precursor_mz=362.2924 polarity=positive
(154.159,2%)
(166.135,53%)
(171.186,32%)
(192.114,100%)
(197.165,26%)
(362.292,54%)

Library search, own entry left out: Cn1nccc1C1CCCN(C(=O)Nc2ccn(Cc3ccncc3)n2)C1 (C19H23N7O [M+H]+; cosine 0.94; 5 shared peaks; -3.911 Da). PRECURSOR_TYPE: [M+H]+. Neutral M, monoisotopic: 361.2842. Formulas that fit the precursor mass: C19H40ClN3O (-2.4 ppm), C20H35N5O (+2.7 ppm), C19H39NO5 (+6.4 ppm); 7 CHNOPSFCl formulas within 10 ppm. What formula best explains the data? C20H35N5O. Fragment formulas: 197.165 C11H21N2O+, 192.114 C10H14N3O+, 171.186 C10H23N2+, 166.135 C9H16N3+. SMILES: Cc1cn2c(n1)C(CNC(=O)NC(C)CN1CC(C)CC(C)C1)CCC2. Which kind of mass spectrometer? Bruker timsTOF Pro 2. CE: 20 eV. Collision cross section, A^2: 193.0.
